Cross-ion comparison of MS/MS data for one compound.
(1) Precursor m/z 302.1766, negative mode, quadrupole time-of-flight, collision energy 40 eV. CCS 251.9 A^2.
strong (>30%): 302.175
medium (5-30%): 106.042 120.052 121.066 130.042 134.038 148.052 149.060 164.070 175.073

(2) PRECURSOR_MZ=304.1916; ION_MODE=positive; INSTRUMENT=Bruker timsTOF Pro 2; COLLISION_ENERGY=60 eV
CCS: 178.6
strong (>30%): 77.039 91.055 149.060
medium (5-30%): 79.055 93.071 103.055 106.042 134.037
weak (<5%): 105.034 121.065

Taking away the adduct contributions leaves 303.1839 from 302.1766 as [M-H]-, 303.1843 from 304.1916 as [M+H]+.
{"formula": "C18H25NO3", "fragments": "from the [M-H]- precursor, 164.070 C9H10NO2-; 149.060 C9H9O2-; 148.052 C9H8O2-; 121.066 C8H9O-; 106.042 C7H6O-", "smiles": "c1cc(C(=O)N2CCC(C3CCOCC3)C2)c(O)cc1CC"}
